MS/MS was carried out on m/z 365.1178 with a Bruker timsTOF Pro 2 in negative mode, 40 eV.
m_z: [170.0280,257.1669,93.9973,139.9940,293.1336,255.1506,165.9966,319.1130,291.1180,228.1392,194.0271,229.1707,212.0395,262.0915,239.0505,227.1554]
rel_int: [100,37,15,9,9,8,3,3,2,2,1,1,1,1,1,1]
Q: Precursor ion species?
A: [M-H]-
Q: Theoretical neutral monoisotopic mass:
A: 366.1249
Q: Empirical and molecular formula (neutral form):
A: C17H22N2O5S
Q: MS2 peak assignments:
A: 170.0280 C7H8NO2S-; 139.9940 C6H4O2S-; 93.9973 CH4NO2S-
Q: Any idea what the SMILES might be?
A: C1CCC2C(C1)CC(C(=O)O)N2C(=O)c1ccc(S(=O)(=O)NC)cc1
